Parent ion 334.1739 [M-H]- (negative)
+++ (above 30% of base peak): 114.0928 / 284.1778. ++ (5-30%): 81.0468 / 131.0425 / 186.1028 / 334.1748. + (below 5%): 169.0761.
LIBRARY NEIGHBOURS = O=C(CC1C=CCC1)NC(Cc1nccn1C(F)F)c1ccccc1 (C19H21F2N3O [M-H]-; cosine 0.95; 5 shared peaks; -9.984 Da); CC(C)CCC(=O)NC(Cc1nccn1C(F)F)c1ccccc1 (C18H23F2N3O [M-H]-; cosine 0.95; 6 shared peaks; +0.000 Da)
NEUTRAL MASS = 335.1809
CANDIDATE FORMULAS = C10H25ClF3N7 (-0.1 ppm), C18H23F2N3O (+0.8 ppm), C21H22FN3 (+4.2 ppm), C11H20F3N9 (+5.4 ppm), C10H24F3N5O4 (+9.4 ppm); 28 CHNOPSFCl formulas within 10 ppm
FORMULA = C18H23F2N3O
FRAGMENTS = 284.1778 C17H22N3O-, 131.0425 C5H5F2N2-, 114.0928 C6H12NO-
SMILES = CC(C)(C)CC(=O)NC(Cc1nccn1C(F)F)c1ccccc1
INSTRUMENT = Bruker timsTOF Pro 2
COLLISION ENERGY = 20 eV
CCS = 179.8
